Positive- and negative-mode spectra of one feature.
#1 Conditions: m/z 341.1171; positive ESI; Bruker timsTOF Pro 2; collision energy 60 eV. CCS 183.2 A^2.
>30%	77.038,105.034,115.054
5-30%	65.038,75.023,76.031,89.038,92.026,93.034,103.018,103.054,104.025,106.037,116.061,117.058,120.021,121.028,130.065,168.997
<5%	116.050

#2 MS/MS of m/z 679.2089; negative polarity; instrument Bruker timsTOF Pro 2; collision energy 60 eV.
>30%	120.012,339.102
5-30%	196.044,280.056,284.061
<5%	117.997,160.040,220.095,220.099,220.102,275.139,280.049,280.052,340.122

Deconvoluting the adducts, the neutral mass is 340.1098 from 341.1171 as [M+H]+, 340.1081 from 679.2089 as [2M-H]-.
1. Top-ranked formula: C15H20N2O5S
2. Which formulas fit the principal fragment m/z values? from the [2M-H]- precursor, 339.102 C15H19N2O5S-, 284.061 C12H14NO5S-, 196.044 C9H10NO2S-, 120.012 C3H6NO2S-
3. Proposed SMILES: c1ccc(S(=O)(=O)NCC=C)cc1C(=O)NCC1OCCCO1
